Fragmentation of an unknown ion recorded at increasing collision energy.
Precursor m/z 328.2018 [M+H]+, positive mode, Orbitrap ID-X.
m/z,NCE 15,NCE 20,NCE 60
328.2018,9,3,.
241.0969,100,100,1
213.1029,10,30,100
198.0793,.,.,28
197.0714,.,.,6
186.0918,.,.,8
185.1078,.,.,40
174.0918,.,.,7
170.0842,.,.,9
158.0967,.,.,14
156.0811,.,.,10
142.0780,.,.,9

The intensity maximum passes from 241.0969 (C14H13N2O2+) at low energy to 213.1029 (C13H13N2O+) at high energy.
Fragment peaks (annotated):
241.0969 C14H13N2O2+; 213.1029 C13H13N2O+; 198.0793 C12H10N2O+; 185.1078 C12H13N2+
Give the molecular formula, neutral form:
C19H25N3O2
Propose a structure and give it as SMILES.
O=C(Cn1nc(-c2ccc(C)c(C)c2)ccc1=O)NCCC(C)C
